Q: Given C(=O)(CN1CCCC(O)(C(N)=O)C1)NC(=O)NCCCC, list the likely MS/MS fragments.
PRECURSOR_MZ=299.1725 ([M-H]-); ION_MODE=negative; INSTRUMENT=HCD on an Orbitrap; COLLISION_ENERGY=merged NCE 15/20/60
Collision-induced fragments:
**Mid-size peaks (5-30%)** 299.1720, 96.0449, 58.0293, 41.9981
**Big peaks (>30%)** 200.1037
